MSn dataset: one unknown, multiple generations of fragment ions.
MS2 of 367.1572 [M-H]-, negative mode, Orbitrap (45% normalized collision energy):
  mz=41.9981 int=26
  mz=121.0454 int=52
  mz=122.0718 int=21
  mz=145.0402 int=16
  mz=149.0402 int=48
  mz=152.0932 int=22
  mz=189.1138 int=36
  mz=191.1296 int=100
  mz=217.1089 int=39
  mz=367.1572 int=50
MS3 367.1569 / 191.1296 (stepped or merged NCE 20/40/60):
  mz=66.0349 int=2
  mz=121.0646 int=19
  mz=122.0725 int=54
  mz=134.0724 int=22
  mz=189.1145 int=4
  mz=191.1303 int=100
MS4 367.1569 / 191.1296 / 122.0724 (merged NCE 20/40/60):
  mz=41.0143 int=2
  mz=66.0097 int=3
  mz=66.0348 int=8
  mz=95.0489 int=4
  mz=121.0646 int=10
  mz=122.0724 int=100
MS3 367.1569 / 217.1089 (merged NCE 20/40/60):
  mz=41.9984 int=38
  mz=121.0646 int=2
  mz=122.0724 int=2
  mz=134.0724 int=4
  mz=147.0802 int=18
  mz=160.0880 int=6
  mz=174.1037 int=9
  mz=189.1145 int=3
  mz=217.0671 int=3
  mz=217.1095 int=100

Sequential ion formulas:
C20H20FN4O2-, minus C10H5FO2 gives C10H15N4-, minus C4H7N gives C6H8N3-
C20H20FN4O2-, minus C9H7FO gives C11H13N4O-
formula	C20H21FN4O2
smiles	Cc1c(C(=O)N2CCCC(c3n[nH]c(C4CC4)n3)C2)oc2ccc(F)cc12
